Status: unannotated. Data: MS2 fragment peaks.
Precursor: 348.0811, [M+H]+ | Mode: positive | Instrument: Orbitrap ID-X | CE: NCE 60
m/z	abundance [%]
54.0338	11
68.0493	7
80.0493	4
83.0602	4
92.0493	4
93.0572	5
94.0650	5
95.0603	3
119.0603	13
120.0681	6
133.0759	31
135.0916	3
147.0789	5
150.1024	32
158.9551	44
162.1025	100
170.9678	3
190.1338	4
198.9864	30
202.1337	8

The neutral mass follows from [M+H]+ as 348.0811 - 1.0073 = 347.0738 Da.
The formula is C15H18BrN5 (-2.1 ppm, RDBE 9).
Interpretation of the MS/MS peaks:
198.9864 C7H8BrN2+, loss of C8H11N3
162.1025 C9H12N3+, loss of C6H7BrN2
158.9551 C4H4BrN2+, loss of C11H15N3
150.1024 C8H12N3+, loss of C7H7BrN2
133.0759 C8H9N2+, loss of C7H10BrN3
119.0603 C7H7N2+, loss of C8H12BrN3
54.0338 C3H4N+, loss of C12H15BrN4
Answer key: 4-{3-[(4-bromo-1H-pyrazol-1-yl)methyl]azetidin-1-yl}-2-cyclopropyl-6-methylpyrimidine (C15H18BrN5); SMILES n1c(N2CC(Cn3cc(Br)cn3)C2)cc(C)nc1C1CC1
